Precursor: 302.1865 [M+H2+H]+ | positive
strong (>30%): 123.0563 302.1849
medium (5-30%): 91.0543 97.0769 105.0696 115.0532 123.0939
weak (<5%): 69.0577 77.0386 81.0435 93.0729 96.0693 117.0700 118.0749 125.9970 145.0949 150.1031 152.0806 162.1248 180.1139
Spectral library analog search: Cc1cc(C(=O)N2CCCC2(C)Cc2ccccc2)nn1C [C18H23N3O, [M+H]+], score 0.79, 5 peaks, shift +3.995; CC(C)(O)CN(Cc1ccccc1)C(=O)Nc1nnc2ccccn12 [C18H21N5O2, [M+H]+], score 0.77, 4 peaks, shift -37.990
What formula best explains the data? C17H21N3O2
Functional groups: amide, benzene ring, pyrazole
Identify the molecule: 1,3-dimethyl-N-{[(2S,3R)-2-phenyloxolan-3-yl]methyl}-1H-pyrazole-5-carboxamide
What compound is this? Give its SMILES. Cc1cc(C(=O)NCC2CCOC2c2ccccc2)n(C)n1
Instrument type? Bruker timsTOF Pro 2
Collision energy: stepped 20/40/60 eV
Collision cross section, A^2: 178.0
